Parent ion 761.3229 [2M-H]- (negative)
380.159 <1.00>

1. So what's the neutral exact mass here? 381.1664
2. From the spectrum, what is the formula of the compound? C19H22F3N3O2
3. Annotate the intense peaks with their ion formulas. 380.159 C19H21F3N3O2-
4. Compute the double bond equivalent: 9
5. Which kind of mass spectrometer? Bruker timsTOF Pro 2
6. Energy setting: 20 eV
7. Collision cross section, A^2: 273.0
